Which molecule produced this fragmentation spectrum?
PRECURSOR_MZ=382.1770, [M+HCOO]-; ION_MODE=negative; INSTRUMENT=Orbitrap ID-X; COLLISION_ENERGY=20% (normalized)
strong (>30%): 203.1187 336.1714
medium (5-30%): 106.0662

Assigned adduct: [M+HCOO]-. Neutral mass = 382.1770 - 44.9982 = 337.1788 Da.
Of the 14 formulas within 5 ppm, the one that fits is C20H23N3O2 (-0.7 ppm, RDBE 11).
Fragment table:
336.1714 C20H22N3O2-, loss of formic acid from the adduct (CH2O2)
203.1187 C12H15N2O-, loss of C9H9NO3
106.0662 C7H8N-, loss of C14H16N2O4
The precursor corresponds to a C20H23N3O2 species with structure C(=O)(Nc1cccc(C)c1)Nc1ccc2c(c1)N(C(=O)CC)CCC2.
